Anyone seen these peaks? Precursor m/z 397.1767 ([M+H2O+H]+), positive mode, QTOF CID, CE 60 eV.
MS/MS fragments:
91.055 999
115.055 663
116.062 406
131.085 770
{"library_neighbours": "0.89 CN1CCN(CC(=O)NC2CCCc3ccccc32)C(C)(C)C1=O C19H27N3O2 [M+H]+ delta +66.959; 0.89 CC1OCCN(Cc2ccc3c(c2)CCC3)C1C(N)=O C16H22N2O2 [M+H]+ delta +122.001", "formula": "C22H22N2O4", "smiles": "CNC(=O)CN(Cc1ccc(C2CC2)cc1)C(=O)c1cccc2c1OC(=O)C2", "name": "2-{N-[(4-cyclopropylphenyl)methyl]-1-(2-oxo-2,3-dihydro-1-benzofuran-7-yl)formamido}-N-methylacetamide"}
